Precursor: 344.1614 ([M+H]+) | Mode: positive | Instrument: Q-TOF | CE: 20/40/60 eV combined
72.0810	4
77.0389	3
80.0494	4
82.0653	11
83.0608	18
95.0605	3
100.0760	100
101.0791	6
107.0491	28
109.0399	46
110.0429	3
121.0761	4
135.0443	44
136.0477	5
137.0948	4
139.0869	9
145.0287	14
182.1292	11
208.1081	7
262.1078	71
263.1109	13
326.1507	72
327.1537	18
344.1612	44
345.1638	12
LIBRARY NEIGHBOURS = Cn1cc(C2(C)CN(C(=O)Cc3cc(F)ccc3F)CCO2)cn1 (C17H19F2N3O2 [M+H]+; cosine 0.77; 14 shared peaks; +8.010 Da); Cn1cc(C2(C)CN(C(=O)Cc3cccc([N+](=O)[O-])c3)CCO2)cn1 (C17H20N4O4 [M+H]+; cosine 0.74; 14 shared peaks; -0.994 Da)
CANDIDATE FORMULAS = C18H21N3O4 (+2.7 ppm), C19H22FN3S (+6.6 ppm), C13H19F2N7O2 (-7.9 ppm); 51 CHNOPSFCl formulas within 10 ppm
FORMULA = C18H21N3O4
PRECURSOR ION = C18H22N3O4+
FRAGMENTS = 326.1507 C18H20N3O3+, 262.1078 C14H16NO4+, 100.0760 C5H10NO+
GROUPS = carboxylic acid, amide, benzene ring, morpholine, pyrazole
SMILES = Cn1cc(C2(C)CN(C(=O)Cc3ccc(C(=O)O)cc3)CCO2)cn1
